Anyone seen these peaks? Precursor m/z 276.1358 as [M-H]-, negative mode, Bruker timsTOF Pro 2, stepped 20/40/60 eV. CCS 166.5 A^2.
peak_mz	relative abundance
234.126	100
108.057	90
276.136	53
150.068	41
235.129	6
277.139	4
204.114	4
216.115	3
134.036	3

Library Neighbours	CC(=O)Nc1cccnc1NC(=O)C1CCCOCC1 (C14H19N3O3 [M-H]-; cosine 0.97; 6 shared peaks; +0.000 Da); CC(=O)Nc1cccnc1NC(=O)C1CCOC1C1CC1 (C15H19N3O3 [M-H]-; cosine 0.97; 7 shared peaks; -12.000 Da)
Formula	C14H19N3O3
Groups	amide; pyridine
Smiles	CC(=O)Nc1cccnc1NC(=O)C1CCCOC1C
